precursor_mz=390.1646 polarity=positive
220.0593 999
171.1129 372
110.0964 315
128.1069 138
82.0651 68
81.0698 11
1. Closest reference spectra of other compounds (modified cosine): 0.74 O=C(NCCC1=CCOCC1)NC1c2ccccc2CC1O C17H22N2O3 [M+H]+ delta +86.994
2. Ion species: [M+H]+
3. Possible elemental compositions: C20H24FN3O2S (0.0 ppm), C11H26F2N7O2PS (-0.3 ppm), C18H18F3N7 (-0.7 ppm), C15H27F3NO5P (-1.5 ppm); 51 CHNOPSFCl formulas within 5 ppm
4. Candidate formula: C20H24FN3O2S
5. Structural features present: tertiary amine; carbamate; benzene ring; piperidine; thiazole; aryl fluoride
6. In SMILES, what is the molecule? CC(C)(NC(=O)OC1CN2CCC1CC2)c1csc(-c2ccc(F)cc2)n1
7. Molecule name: Ibiglustat
8. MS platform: Orbitrap ID-X
9. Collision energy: 45% (normalized)
